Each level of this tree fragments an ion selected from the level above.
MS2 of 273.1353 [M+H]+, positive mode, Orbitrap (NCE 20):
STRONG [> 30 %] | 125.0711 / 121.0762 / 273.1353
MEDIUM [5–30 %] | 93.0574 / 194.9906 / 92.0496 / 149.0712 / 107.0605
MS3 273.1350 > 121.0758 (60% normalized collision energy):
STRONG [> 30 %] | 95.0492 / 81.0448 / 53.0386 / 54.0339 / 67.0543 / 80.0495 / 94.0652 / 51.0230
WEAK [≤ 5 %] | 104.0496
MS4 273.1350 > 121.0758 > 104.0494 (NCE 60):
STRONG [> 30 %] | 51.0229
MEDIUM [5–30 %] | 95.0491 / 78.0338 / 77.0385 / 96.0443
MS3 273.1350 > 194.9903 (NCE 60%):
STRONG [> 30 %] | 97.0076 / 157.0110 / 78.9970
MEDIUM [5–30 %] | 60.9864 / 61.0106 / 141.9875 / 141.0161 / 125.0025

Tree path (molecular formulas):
C14H17N4O2+ -(C7H8N2O2)-> C7H9N2+ -(H3N)-> C7H6N+
Write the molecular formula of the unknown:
C14H16N4O2
Candidate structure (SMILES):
O=C(NOCc1cccnc1)C1CCCc2cn[nH]c21
